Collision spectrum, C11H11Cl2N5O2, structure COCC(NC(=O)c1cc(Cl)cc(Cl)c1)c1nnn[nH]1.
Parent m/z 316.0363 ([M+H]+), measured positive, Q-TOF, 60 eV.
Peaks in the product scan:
strong (>30%): 108.985 [C6H2Cl+] 144.961 [C6H3Cl2+] 172.963
medium (5-30%): 158.976
weak (<5%): 74.016 [C6H2+] 171.972 [C7H4Cl2N+]
